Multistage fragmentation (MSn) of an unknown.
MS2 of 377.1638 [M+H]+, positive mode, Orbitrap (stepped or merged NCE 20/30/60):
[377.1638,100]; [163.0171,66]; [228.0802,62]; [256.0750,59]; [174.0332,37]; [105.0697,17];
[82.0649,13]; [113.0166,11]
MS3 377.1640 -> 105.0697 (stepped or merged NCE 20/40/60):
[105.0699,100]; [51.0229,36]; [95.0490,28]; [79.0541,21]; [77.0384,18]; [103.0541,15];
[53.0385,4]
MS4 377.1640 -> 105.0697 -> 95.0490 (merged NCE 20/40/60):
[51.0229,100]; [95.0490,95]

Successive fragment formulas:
C18H25N4O3S+ -(C10H16N4O3S)-> C8H9+
{"formula": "C18H24N4O3S", "smiles": "C1CC(C(=O)NCCc2ccccc2)CCN1S(=O)(=O)c1cn(C)cn1"}
